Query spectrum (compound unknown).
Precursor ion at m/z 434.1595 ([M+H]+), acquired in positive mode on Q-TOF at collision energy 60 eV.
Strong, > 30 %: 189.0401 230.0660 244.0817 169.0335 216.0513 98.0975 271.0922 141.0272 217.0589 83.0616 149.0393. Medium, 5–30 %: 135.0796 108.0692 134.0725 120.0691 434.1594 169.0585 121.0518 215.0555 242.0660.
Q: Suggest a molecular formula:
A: C16H22F3N7O2S
Q: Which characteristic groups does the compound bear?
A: aniline nitrogen; sulfonamide; piperazine; trifluoromethyl
Q: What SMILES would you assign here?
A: O=S(=O)(N1CCCCCC1)N1CCN(c2ccc3nnc(C(F)(F)F)n3n2)CC1
